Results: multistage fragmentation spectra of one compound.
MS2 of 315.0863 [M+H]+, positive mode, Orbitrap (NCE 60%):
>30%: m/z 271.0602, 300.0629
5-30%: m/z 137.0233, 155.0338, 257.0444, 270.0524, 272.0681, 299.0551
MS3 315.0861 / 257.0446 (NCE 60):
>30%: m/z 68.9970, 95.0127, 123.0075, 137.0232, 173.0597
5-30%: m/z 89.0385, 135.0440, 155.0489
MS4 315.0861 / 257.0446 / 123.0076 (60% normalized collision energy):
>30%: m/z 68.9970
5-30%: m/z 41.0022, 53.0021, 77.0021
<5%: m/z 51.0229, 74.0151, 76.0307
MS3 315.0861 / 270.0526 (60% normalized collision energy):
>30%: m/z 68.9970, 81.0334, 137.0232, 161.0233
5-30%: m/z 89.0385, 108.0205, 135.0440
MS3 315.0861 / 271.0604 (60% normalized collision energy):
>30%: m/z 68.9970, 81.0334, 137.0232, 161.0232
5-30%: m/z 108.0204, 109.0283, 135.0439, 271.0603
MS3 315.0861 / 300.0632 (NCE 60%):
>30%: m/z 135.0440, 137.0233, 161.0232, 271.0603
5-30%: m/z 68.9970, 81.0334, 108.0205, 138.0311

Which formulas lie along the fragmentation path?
C17H15O6+, minus C3H6O gives C14H9O5+
C17H15O6+, minus C2H5O gives C15H10O5+
C17H15O6+, minus C2H4O gives C15H11O5+
C17H15O6+, minus CH3 gives C16H12O6+
formula	C17H14O6
class	Phenylpropanoids and polyketides / Flavonoids
name	5,7-Dimethoxyluteolin
smiles	COc1cc(OC)c2c(=O)cc(-c3ccc(O)c(O)c3)oc2c1
